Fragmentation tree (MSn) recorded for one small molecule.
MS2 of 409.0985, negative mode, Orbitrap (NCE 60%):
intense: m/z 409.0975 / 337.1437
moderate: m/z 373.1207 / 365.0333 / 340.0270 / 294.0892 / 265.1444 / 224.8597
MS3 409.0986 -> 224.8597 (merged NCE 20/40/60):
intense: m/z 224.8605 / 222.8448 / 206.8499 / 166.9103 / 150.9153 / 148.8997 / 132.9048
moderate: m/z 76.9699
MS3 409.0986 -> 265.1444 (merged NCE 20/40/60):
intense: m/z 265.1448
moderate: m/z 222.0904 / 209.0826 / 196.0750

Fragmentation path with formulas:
C22H19Cl2N4- -(C6H2Cl2)-> C16H17N4-
What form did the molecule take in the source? [M-H]-
Anyone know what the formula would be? C22H20Cl2N4
Class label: Organoheterocyclic compounds > Quinolines and derivatives > Imidazoquinolines
Annotated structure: Clc1ccc(Nc2nc3ccccc3c3nc(C4CCCCC4)[nH]c23)cc1Cl
